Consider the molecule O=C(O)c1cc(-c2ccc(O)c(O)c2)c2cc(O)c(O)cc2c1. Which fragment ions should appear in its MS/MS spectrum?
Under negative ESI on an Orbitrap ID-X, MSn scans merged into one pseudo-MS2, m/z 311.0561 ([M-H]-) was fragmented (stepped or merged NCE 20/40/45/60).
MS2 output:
               mz    norm. int. (%)        assignment
         311.0541                38         C17H11O6-
         267.0646               100         C16H11O4-
         265.0492                 6          C16H9O4-
         249.0544                 8          C16H9O3-
         239.0703                15         C15H11O3-
         211.0757                 9
         209.0601                 5
         193.0653                 5
